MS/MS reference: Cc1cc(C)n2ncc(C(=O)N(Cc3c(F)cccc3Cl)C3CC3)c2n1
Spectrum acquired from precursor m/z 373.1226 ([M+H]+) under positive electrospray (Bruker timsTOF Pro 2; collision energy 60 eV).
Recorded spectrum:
          mz          I %          ion
--------------------------------------
     78.0348            3
     92.0504            2
    119.0614            6
    146.0720           18
    174.0667          100     C9H8N3O+
